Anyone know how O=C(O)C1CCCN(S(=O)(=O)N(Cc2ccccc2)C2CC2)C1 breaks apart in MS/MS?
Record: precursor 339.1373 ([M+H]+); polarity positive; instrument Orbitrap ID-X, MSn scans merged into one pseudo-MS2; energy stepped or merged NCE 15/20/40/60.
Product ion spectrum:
m/e	Abundance	label
51.023	4	C4H3+
63.023	4	C5H3+
65.039	37	C5H5+
82.065	3	C5H8N+
91.054	100	C7H7+
128.070	4	C6H10NO2+
247.075	8	C9H15N2O4S+
339.136	5	C16H23N2O4S+
